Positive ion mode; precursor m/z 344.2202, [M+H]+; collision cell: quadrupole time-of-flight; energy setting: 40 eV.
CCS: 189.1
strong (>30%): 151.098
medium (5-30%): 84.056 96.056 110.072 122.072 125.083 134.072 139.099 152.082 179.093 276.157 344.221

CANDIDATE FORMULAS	C14H26FN7O2 (-0.8 ppm), C17H25N7O (+2.5 ppm), C21H29NO3 (-5.3 ppm), C14H31F2N3O2S (+7.0 ppm), C16H32F3NOS (-8.0 ppm); 23 CHNOPSFCl formulas within 10 ppm
FORMULA	C17H25N7O
PRECURSOR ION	C17H26N7O+
FRAGMENTS	276.157 C12H18N7O+, 179.093 C8H11N4O+, 152.082 C7H10N3O+, 151.098 C7H11N4+, 125.083 C5H9N4+, 110.072 C5H8N3+, 96.056 C4H6N3+, 84.056 C3H6N3+
SMILES	Cc1c(NC(=O)C2Cn3c(C)nnc3CN2C)cnn1C1CCCC1
